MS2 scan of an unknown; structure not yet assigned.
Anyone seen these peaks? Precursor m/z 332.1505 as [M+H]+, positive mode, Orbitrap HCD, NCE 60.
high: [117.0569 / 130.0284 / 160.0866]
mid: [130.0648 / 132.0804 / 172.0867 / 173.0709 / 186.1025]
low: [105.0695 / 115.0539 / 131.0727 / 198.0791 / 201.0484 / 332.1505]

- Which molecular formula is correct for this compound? C19H17N5O
- Enter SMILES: C(#N)c1cccc(C(=O)NCCn2nc(-c3ccncc3)cc2C)c1
